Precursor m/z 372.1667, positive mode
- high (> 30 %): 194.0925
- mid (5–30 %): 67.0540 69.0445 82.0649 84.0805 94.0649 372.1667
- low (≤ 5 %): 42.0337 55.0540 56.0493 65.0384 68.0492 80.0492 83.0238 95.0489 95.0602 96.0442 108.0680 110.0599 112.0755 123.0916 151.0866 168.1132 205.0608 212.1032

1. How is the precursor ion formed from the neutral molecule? [M+H]+
2. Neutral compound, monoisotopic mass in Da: 371.1594
3. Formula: C18H21N5O4
4. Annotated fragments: 194.0925 C9H12N3O2+; 151.0866 C8H11N2O+; 94.0649 C6H8N+; 84.0805 C5H10N+; 82.0649 C5H8N+; 69.0445 C3H5N2+; 67.0540 C5H7+; 56.0493 C3H6N+
5. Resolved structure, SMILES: Cc1noc(C2CCN(C(=O)Nc3ccc4c(c3)NC(=O)C(C)O4)CC2)n1
6. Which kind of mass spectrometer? Orbitrap ID-X
7. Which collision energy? NCE 15/20/60 merged
